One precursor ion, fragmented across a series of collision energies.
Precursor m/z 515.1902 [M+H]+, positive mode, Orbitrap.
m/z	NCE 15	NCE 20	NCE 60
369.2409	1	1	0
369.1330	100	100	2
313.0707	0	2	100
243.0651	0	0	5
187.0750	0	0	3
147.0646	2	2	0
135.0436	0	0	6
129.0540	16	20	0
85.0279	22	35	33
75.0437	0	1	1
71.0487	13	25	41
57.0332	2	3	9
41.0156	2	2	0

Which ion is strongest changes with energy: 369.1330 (C21H21O6+) at the low end, 313.0707 (C17H13O6+) at the high end.
{"fragments": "369.1330 C21H21O6+, 313.0707 C17H13O6+, 129.0540 C6H9O3+, 85.0279 C4H5O2+, 71.0487 C4H7O+", "formula": "C27H30O10", "class": "Flavonoid glycosides", "np_class": "Shikimates and Phenylpropanoids / Flavonoids / Flavonols", "smiles": "COc1ccc(-c2oc3c(CC=C(C)C)c(O)cc(O)c3c(=O)c2OC2OC(C)C(O)C(O)C2O)cc1", "name": "Baohuoside I"}
